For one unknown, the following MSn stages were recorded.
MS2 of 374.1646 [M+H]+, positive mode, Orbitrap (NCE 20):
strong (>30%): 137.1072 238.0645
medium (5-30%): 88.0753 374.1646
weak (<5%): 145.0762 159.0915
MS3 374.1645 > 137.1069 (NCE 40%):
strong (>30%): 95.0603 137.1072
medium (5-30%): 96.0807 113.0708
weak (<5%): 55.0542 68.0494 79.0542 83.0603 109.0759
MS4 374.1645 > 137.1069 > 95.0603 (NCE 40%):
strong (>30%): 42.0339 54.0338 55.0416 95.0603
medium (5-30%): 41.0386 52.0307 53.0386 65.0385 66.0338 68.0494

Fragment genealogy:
C18H24N5O2S+ -(C10H11N3O2S)-> C8H13N2+ -(C3H6)-> C5H7N2+
{"formula": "C18H23N5O2S", "smiles": "Cn1nc2c(c1S(=O)(=O)NCCc1nn(C)c3ccccc13)CCCC2"}
